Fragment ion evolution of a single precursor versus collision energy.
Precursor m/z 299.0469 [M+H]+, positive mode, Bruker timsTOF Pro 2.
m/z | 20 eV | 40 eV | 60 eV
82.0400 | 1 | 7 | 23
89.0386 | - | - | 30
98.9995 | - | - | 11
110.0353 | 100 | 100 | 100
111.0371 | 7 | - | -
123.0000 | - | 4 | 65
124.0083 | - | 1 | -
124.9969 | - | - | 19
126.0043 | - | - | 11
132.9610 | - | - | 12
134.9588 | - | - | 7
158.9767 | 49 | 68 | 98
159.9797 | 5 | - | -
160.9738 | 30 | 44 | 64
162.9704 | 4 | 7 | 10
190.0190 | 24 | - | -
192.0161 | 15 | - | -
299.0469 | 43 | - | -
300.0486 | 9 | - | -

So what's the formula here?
C12H12Cl2N4O
In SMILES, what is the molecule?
CN(Cc1ccc(Cl)c(Cl)c1)C(=O)Nc1cn[nH]c1
What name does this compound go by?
1-[(3,4-dichlorophenyl)methyl]-1-methyl-3-(1H-pyrazol-4-yl)urea
